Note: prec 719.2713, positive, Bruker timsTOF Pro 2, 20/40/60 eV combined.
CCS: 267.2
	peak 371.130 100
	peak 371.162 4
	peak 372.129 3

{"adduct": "[2M+Na]+", "formula": "C17H18F2N4O2"}
